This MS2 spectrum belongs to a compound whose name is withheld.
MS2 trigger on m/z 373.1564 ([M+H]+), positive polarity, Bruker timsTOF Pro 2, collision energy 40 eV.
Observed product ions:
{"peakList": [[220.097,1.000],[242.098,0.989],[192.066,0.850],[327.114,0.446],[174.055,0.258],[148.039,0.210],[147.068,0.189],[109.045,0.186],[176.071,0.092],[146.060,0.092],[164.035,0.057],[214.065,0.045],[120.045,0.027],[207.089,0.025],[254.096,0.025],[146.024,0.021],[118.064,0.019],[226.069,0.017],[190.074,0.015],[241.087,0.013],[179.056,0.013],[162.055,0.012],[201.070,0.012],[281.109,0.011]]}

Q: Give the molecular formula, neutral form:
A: C20H21FN2O4
Q: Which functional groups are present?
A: ester; amide; aniline nitrogen; benzene ring; aryl fluoride
Q: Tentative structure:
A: CCOC(=O)c1ccc2c(c1)N(CC(=O)NCc1ccc(F)cc1)CCO2
